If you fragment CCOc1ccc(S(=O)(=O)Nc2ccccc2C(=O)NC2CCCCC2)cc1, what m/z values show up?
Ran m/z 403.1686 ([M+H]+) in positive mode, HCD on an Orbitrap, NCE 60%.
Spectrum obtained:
Big peaks [above 30% of base peak] at m/z 119.0602 [C7H7N2+]; 149.0709 [C8H9N2O+]; 212.0708; 185.0268 [C8H9O3S+]; 211.0630.
Mid-size peaks [5-30%] at m/z 92.0493 [C6H6N+]; 98.0962 [C6H12N+]; 184.0757 [C12H10NO+].
